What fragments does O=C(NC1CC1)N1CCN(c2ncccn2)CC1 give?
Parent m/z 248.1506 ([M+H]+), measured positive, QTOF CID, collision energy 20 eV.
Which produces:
strong (>30%): 191.0938 165.1148
medium (5-30%): 122.0715 149.0821 148.0877
weak (<5%): 80.0494 95.0593
